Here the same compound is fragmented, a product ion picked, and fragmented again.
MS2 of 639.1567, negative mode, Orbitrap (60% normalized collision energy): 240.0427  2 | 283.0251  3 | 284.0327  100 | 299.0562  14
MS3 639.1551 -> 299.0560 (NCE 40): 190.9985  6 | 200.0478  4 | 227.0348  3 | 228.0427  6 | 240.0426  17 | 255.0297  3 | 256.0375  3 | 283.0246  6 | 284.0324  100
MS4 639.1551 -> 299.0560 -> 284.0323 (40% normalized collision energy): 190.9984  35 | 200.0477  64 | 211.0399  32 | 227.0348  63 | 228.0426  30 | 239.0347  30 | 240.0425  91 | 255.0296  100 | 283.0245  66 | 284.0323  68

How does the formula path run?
C28H31O17- -(C12H20O11)-> C16H11O6- -(CH3)-> C15H8O6-
adduct: [M+HCOO]-
formula: C27H30O15
class: Phenylpropanoids and polyketides > Isoflavonoids
np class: Shikimates and Phenylpropanoids; Isoflavonoids; Isoflavones
smiles: c1(O)ccc(-c2coc3cc(OC4OC(COC5OCC(O)C(O)C5O)C(O)C(O)C4O)c(OC)c(O)c3c2=O)cc1
name: Tectorigenin 7-O-xylosylglucoside
